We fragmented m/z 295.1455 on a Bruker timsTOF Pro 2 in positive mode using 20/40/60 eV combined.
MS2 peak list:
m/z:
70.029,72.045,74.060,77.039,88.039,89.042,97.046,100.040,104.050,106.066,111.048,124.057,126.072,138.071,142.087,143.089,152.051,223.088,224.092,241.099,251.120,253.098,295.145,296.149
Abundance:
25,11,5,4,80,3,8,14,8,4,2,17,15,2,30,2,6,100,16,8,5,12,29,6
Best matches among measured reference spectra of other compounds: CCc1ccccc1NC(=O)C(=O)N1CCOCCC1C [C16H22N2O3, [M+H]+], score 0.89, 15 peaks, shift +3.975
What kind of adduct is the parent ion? [M+H]+
So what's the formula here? C15H19FN2O3
Predicted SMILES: c1ccc(C)c(F)c1NC(=O)C(=O)N1CCOCCC1C
